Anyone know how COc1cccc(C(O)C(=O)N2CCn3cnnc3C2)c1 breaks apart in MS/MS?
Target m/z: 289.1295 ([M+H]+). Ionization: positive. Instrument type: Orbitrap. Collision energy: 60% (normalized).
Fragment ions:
54.0336   0.334 C3H4N+
70.0396   0.209 C2H4N3+
91.0539   0.424 C7H7+
96.0553   0.242 C4H6N3+
100.0502   0.560
121.0645   1.000 C8H9O+
123.0661   0.923 C5H7N4+
160.0753   0.315 C10H10NO+
